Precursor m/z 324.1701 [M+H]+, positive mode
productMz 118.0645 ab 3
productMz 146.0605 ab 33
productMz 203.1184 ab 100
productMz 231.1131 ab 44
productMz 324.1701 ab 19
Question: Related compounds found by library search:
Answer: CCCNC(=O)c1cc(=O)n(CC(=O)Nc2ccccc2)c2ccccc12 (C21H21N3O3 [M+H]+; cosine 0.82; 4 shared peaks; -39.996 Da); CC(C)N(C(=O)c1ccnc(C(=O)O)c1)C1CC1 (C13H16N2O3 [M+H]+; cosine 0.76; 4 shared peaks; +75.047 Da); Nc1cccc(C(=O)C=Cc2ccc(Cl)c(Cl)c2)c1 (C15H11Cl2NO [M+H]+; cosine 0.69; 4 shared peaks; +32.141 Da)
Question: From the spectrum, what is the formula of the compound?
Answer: C19H21N3O2
Question: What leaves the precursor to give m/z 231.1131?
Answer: C6H7N
Question: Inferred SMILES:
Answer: c1cccc(NC(=O)C(C)(C)NC(=O)C2CC2c2cccnc2)c1
Question: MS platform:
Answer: Bruker timsTOF Pro 2
Question: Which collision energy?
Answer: 20 eV
Question: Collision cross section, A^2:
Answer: 176.2
